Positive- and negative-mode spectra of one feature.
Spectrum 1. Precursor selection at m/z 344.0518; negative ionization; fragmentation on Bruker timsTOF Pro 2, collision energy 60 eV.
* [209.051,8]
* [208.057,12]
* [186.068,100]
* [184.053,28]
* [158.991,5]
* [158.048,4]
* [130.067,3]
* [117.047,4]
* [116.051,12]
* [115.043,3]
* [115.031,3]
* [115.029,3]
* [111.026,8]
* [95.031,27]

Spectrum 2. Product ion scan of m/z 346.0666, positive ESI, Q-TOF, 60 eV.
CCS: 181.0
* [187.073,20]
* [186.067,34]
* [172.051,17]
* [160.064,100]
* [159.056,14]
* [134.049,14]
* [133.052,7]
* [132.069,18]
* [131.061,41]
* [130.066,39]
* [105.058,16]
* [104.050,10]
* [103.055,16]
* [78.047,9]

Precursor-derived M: 345.0591 from 344.0518 as [M-H]-, 345.0593 from 346.0666 as [M+H]+.
Q: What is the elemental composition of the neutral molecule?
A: C16H12FN3O3S
Q: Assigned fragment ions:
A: from the [M+H]+ precursor, 186.067 C10H8N3O+
Q: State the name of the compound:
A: 4-fluoro-N-[3-(6-oxo-1,6-dihydropyridazin-3-yl)phenyl]benzene-1-sulfonamide
Q: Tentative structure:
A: c1c(NS(=O)(=O)c2ccc(F)cc2)cccc1-c1ccc(=O)[nH]n1
